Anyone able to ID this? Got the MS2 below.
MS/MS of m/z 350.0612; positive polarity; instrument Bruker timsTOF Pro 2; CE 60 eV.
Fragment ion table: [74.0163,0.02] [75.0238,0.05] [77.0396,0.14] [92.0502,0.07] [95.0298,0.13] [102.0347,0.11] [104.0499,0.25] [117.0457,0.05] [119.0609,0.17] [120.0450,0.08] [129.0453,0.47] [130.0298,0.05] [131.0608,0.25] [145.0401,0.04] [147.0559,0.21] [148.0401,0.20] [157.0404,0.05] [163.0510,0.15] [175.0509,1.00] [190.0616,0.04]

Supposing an [M+H]+ ion, M works out to 350.0612 - 1.0073 = 349.0539 Da.
Taking C15H12FN3O4S from the 106 candidates at 10 ppm (+1.9 ppm error, RDBE 11).
Identify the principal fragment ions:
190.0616 C9H8N3O2+, loss of C6H5FO2S
145.0401 C8H5N2O+, loss of C7H8FNO3S
131.0608 C8H7N2+, loss of C7H6FNO4S
119.0609 C7H7N2+, loss of C8H6FNO4S
95.0298 C6H4F+, loss of C9H9N3O4S
Substructures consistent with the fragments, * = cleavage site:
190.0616 *NCc1nc2cc(C(=O)O)ccc2[nH]1
145.0401 *C(=O)c1ccc2[nH]c(*)nc2c1
131.0608 *Cc1nc2cc(*)ccc2[nH]1
119.0609 *c1ccc2[nH]c(*)nc2c1
The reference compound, O=C(O)c1ccc2[nH]c(CNS(=O)(=O)c3ccccc3F)nc2c1, has the formula C15H12FN3O4S.
